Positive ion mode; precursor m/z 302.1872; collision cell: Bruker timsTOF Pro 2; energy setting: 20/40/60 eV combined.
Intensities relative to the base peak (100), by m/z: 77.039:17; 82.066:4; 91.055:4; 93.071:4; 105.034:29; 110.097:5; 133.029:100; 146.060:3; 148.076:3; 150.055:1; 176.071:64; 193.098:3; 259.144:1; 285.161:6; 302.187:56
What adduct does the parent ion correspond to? [M+H]+
Exact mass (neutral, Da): 301.1790
Which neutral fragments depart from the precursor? H3N (ammonia) to 285.161
Determine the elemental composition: C17H23N3O2
Propose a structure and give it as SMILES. NC1CC(NC(=O)c2cccc3c2OCCNC3)C12CCC2
What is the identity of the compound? N-{3-aminospiro[3.3]heptan-1-yl}-2,3,4,5-tetrahydro-1,4-benzoxazepine-9-carboxamide
